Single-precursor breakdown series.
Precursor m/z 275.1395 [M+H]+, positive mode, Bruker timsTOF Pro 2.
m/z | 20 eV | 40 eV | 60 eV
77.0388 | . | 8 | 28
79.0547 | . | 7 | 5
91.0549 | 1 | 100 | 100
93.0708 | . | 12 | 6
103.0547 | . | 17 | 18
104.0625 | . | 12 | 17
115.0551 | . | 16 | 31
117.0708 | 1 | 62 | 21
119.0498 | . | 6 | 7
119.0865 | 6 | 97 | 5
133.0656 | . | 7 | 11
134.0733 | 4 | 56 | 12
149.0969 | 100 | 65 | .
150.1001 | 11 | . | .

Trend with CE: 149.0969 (C10H13O+) dominant early, 91.0549 (C7H7+) dominant late.
Assign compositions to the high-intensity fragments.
149.0969 C10H13O+; 134.0733 C9H10O+; 133.0656 C9H9O+; 119.0865 C9H11+; 117.0708 C9H9+; 115.0551 C9H7+; 104.0625 C8H8+; 103.0547 C8H7+
Q: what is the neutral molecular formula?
C15H18N2O3
Structure, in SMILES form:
n1oc(C(=O)NCCc2cc(C)ccc2OC)cc1C
